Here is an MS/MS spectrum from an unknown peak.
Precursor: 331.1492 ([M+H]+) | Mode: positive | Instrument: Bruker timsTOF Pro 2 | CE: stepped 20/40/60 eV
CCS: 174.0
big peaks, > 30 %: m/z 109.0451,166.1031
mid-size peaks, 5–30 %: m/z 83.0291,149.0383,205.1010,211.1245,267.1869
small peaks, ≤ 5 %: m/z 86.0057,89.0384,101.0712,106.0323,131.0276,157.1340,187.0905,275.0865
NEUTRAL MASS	330.1413
PRECURSOR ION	C15H24FN2O3S+
FRAGMENTS	205.1010 C8H17N2O2S+; 109.0451 C7H6F+; 101.0712 C4H9N2O+
DIAGNOSTIC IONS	109.0451 = fluorobenzyl
FORMULA	C15H23FN2O3S
RDBE	5
GROUPS	amide, sulfonamide, benzene ring, aryl fluoride
SMILES	CCN(CC(=O)NC(C)(C)C)S(=O)(=O)Cc1cccc(F)c1
NAME	N-tert-butyl-2-[N-ethyl(3-fluorophenyl)methanesulfonamido]acetamide
